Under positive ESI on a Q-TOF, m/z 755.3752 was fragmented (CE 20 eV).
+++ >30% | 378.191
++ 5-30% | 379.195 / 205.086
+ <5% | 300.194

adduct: [2M+H]+
formula: C20H27NO6
rdbe: 8
smiles: O=C(O)CCN(C(=O)c1ccc(OCC2CCCO2)cc1)C1CCOCC1
